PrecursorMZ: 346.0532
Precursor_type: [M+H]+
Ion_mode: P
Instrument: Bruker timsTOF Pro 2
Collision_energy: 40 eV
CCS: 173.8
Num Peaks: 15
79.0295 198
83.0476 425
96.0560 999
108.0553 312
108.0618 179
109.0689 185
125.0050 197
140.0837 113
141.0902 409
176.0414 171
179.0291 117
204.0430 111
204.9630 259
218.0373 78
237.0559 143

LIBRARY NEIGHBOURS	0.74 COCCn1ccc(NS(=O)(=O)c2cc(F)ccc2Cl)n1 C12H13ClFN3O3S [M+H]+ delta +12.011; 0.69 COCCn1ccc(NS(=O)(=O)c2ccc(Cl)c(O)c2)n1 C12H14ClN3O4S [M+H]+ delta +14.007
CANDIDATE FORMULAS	C12H15N3O5S2 (+1.8 ppm), C15H14F3NOS2 (-2.8 ppm), C12H18ClF2NO2S2 (+6.9 ppm); 105 CHNOPSFCl formulas within 10 ppm
FORMULA	C12H15N3O5S2
FRAGMENTS	204.9630 C6H5O4S2+; 125.0050 C6H5OS+; 108.0553 C5H6N3+; 96.0560 C4H6N3+; 79.0295 C4H3N2+
SMILES	COCCn1ccc(NS(=O)(=O)c2cc(C)c(C(=O)O)s2)n1
